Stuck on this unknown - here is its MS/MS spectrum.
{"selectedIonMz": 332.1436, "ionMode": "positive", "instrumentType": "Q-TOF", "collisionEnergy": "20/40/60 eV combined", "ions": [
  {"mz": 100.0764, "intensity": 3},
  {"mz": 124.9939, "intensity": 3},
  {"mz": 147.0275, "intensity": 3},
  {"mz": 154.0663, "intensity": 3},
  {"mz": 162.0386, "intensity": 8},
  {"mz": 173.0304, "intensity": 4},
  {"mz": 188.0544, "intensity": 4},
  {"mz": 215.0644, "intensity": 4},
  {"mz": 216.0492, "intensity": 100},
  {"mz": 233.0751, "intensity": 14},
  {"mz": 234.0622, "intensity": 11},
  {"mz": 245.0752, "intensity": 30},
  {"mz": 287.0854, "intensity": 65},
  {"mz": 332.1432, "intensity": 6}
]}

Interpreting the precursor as [M+H]+ gives M = 332.1436 - 1.0073, i.e. 331.1363 Da.
Candidates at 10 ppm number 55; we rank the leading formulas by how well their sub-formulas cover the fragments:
C17H21N3O2S +2.6 ppm, 96%
C10H18FN9OS +7.3 ppm, 96%
C9H25N5O4S2 +4.6 ppm, 90%
C10H24ClFN5O2P +7.0 ppm, 89%
C14H19F2N3O4 +5.9 ppm, 88%
Equal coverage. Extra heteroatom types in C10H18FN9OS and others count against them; C17H21N3O2S stands (+2.6 ppm, RDBE 9).
Major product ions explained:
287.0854 C15H15N2O2S+, loss of dimethylamine or ethylamine (C2H7N)
245.0752 C13H13N2OS+, loss of C4H9NO
233.0751 C12H13N2OS+, loss of C5H9NO
216.0492 C12H10NOS+, loss of C5H12N2O
215.0644 C12H11N2S+, loss of C5H11NO2
188.0544 C11H10NS+, loss of C6H12N2O2
100.0764 C5H10NO+, loss of C12H12N2OS
Cleaved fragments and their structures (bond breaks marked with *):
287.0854 *C(=O)CCNC(=O)c1csc(CCc2ccccc2)n1
245.0752 *CNC(=O)c1csc(CCc2ccccc2)n1
233.0751 *NC(=O)c1csc(CCc2ccccc2)n1
216.0492 *C(=O)c1csc(CCc2ccccc2)n1
So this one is N,N-dimethyl-3-{[2-(2-phenylethyl)-1,3-thiazol-4-yl]formamido}propanamide, C17H21N3O2S, with SMILES c1sc(CCc2ccccc2)nc1C(=O)NCCC(=O)N(C)C.
